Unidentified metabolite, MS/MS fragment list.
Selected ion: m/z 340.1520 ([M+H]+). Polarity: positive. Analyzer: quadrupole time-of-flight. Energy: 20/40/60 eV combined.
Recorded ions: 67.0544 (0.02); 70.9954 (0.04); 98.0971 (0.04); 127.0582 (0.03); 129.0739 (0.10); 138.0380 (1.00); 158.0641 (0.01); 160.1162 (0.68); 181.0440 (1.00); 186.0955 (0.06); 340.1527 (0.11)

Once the [M+H]+ adduct is accounted for, M = 340.1520 - 1.0073 = 339.1447 Da.
10 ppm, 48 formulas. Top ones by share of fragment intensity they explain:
C16H25N3OS2 +2.4 ppm, 100%
C13H23F2N3O3S +5.6 ppm, 67%
C18H23F2NOS -6.2 ppm, 67%
C18H26ClNOS +7.0 ppm, 67%
C17H26NO2PS +7.5 ppm, 67%
Preferred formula C16H25N3OS2 -- +2.4 ppm, RDBE 6, strongest fragment support.
Interpreting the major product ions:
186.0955 C9H16NOS+, loss of C7H10N2S
181.0440 C8H9N2OS+, loss of C8H17NS
160.1162 C8H18NS+, loss of C8H8N2OS
138.0380 C7H8NS+, loss of C9H18N2OS
129.0739 C7H13S+, loss of C9H13N3OS
These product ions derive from CCSC1CCC(N(C)C(=O)NCc2csc(C3CC3)n2)C1, molecular formula C16H25N3OS2.
